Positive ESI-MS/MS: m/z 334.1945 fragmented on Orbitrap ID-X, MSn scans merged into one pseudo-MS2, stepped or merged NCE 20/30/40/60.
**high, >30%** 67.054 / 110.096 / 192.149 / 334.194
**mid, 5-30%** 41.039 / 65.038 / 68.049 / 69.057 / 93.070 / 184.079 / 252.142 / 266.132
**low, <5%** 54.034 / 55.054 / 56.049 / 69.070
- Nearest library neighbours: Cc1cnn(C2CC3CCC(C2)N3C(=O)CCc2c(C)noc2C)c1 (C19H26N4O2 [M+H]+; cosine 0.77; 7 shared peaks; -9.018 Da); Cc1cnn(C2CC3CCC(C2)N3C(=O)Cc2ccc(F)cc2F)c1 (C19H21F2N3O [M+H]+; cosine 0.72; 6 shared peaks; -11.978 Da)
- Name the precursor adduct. [M+H]+
- Candidate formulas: C10H23N9O4 (-0.2 ppm), C18H27N3OS (-0.8 ppm), C15H25F2N3O3 (+2.5 ppm); 13 CHNOPSFCl formulas within 5 ppm
- Neutral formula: C18H27N3OS
- Which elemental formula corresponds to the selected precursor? C18H28N3OS+
- Resolved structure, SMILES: Cc1cnn(C2CC3CCC(C2)N3C(=O)CSC2CCCC2)c1
